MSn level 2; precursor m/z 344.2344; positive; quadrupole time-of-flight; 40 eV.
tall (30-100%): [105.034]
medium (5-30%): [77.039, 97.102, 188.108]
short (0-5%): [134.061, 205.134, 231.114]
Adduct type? [M+H]+. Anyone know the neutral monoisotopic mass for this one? 343.2260. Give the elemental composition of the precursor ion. C20H30N3O2+. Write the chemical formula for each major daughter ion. 188.108 C12H14NO+, 105.034 C7H5O+, 77.039 C6H5+. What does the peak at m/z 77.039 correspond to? C6H5+. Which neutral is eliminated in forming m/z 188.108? C8H16N2O. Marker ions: 105.034 = benzoyl, 77.039 = phenyl. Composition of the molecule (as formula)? C20H29N3O2. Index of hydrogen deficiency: 8. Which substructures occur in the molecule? amide; urea; benzene ring; piperidine. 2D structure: CC1(CNC(=O)NC2CCN(C(=O)c3ccccc3)CC2)CCCC1.
